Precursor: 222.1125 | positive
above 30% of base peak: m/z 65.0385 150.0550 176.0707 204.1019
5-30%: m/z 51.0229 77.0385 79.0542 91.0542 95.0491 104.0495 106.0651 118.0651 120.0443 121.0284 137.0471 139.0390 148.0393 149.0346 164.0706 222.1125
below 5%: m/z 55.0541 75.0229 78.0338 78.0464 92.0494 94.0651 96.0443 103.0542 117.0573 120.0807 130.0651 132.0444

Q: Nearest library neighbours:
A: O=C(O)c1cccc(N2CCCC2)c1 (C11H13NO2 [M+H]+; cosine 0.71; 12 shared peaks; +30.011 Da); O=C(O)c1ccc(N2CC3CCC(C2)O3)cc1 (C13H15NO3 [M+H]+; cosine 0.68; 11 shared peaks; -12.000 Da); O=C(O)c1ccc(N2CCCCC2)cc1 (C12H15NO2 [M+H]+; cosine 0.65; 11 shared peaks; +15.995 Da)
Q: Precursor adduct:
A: [M+H]+
Q: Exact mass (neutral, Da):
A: 221.1052
Q: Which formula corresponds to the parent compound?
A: C12H15NO3
Q: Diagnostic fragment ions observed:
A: 77.0385 = phenyl
Q: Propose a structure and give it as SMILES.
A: O=C(O)c1ccc(N2CCC(O)CC2)cc1
Q: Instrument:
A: Orbitrap ID-X, MSn scans merged into one pseudo-MS2
Q: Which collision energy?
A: stepped or merged NCE 20/40/45/60
